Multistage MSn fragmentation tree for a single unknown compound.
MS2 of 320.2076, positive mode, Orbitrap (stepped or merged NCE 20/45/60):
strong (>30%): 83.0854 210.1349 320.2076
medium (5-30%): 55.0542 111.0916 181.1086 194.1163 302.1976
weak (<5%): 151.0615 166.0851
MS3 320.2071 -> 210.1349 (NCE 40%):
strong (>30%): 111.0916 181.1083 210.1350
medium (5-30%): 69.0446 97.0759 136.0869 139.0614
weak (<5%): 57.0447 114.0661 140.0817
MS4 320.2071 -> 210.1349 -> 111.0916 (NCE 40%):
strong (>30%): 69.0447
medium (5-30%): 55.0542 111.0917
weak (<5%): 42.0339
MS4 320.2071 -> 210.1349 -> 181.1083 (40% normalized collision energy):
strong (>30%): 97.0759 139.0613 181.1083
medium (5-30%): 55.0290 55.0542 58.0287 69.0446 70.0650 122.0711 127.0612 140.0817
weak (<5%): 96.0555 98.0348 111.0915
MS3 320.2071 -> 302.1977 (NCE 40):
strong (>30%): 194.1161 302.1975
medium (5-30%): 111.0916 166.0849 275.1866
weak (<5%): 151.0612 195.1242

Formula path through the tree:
C16H26N5O2+ -(C7H10O)-> C9H16N5O+ -(CH3N)-> C8H13N4O+
C16H26N5O2+ -(H2O)-> C16H24N5O+
ADDUCT: [M+H]+
FORMULA: C16H25N5O2
SMILES: COc1nc(CNC(=O)C2CCCCC2)nc(N2CCCC2)n1
